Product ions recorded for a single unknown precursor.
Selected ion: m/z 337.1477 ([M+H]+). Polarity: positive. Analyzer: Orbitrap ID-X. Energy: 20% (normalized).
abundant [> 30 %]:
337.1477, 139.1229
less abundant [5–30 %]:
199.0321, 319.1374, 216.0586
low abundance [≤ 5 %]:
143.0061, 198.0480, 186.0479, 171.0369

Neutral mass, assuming [M+H]+: 337.1477 - 1.0073 = 336.1404 Da.
26 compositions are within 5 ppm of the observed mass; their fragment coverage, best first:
C18H22ClFN2O -0.1 ppm, 100%
C17H22FN2O2P +0.4 ppm, 100%
C11H24N6O2S2 +0.6 ppm, 100%
C14H23F2N2O3P -3.0 ppm, 100%
Peak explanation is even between C18H22ClFN2O and C11H24N6O2S2. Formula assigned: C18H22ClFN2O (-0.1 ppm, RDBE 8).
Which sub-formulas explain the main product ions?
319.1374 C18H21ClFN2+, loss of water (H2O)
216.0586 C10H12ClFNO+, loss of C8H11N
199.0321 C10H9ClFO+, loss of C8H14N2
139.1229 C8H15N2+, loss of C10H8ClFO
Substructures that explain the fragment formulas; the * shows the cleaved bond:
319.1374 *CCC(NC1CCC(C)(C#N)CC1)C(*)c1ccc(Cl)c(F)c1
216.0586 *NC1CCOC1c1ccc(Cl)c(F)c1
199.0321 *C1CCOC1c1ccc(Cl)c(F)c1
139.1229 *NC1CCC(C)(C#N)CC1
The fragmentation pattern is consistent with CC1(C#N)CCC(NC2CCOC2c2ccc(Cl)c(F)c2)CC1, formula C18H22ClFN2O.
